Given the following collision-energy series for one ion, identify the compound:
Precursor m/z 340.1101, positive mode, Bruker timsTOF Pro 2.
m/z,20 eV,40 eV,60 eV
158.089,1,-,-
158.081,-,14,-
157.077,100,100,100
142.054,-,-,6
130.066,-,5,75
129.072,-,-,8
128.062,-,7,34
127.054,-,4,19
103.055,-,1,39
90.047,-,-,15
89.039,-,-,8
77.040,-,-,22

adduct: [M+H]+
fragments: 157.077 C10H9N2+; 90.047 C7H6+; 77.040 C6H5+
formula: C18H17N3O2S
smiles: O=C(CS(=O)Cc1ccc(-n2cccn2)cc1)Nc1ccccc1
name: N-phenyl-2-{[4-(1H-pyrazol-1-yl)phenyl]methanesulfinyl}acetamide
